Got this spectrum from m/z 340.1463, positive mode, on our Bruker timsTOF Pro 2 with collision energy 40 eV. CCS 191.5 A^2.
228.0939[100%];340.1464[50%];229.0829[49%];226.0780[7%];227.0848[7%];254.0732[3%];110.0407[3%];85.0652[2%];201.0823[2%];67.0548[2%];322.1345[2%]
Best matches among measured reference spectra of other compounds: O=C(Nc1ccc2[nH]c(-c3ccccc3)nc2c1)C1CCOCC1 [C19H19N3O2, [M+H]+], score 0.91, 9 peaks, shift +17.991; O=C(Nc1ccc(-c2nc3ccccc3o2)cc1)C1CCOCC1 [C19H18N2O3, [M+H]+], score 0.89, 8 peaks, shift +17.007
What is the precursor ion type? [M+H]+
Formula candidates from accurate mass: C19H18FN3O2 (+2.1 ppm), C9H16F3N9O2 (+3.3 ppm), C14H19ClFN7 (+4.6 ppm), C14H27ClNO4P (+7.1 ppm), C17H17F4N3 (+9.3 ppm); 52 CHNOPSFCl formulas within 10 ppm
Molecular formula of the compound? C19H18FN3O2
Fragmentation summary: 254.0732 C14H9FN3O+, 228.0939 C13H11FN3+, 226.0780 C13H9FN3+
Proposed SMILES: C1COCCC1C(=O)Nc1ccc(-c2nc3cc(F)ccc3[nH]2)cc1
What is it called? N-[4-(5-fluoro-1H-1,3-benzodiazol-2-yl)phenyl]oxane-4-carboxamide
